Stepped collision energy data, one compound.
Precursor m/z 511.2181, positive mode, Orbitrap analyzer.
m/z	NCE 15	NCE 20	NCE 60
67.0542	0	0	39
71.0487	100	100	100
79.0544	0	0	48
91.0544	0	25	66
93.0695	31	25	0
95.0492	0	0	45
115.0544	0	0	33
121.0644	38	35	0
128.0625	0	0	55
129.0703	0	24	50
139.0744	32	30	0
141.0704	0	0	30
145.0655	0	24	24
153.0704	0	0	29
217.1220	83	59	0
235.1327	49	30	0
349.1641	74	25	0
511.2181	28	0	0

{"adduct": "[M+H-H2O]+", "fragments": "349.1641 C19H25O6+; 235.1327 C14H19O3+; 217.1220 C14H17O2+; 153.0704 C12H9+; 145.0655 C10H9O+; 141.0704 C11H9+; 129.0703 C10H9+; 128.0625 C10H8+", "formula": "C25H36O12", "name": "Coreoside b", "smiles": "OCC=CC#CC#CC=CCCC(CCO)OC1OC(CO)C(O)C(O)C1OC1OCC(O)C(O)C1O"}
